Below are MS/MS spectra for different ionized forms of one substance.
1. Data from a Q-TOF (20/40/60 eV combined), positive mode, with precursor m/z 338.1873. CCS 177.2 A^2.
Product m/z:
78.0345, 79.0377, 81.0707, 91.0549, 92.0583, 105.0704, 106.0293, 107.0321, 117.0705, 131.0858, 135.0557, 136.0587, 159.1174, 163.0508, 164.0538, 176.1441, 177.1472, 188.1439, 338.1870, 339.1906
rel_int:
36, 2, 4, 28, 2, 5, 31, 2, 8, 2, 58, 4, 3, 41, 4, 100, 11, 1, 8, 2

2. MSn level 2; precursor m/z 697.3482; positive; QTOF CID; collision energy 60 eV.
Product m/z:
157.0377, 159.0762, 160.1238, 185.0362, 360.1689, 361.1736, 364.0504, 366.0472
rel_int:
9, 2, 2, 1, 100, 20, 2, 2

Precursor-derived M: 337.1800 from 338.1873 as [M+H]+, 337.1795 from 697.3482 as [2M+Na]+.
{"formula": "C20H23N3O2", "fragments": "from the [2M+Na]+ precursor, 360.1689 C20H23N3NaO2+, 157.0377 C7H6N2NaO+", "smiles": "N1(C(=O)CNC(=O)c2ccccn2)CCCC(C)(c2ccccc2)C1"}
